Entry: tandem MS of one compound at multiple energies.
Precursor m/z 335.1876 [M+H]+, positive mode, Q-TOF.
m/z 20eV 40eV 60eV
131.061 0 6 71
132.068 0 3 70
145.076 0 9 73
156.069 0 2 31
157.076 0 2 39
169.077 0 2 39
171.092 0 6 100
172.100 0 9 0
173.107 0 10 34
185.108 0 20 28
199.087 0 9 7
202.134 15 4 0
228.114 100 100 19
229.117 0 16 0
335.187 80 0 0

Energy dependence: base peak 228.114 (C13H14N3O+) at low CE -> 171.092 (C11H11N2+) at high CE.
1. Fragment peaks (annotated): 228.114 C13H14N3O+; 202.134 C12H16N3+; 185.108 C12H13N2+; 173.107 C11H13N2+; 171.092 C11H11N2+; 169.077 C11H9N2+; 157.076 C10H9N2+; 156.069 C10H8N2+
2. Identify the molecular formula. C20H22N4O
3. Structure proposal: Cc1cccc(NC(=O)N2CCCC(c3nc4ccccc4[nH]3)C2)c1
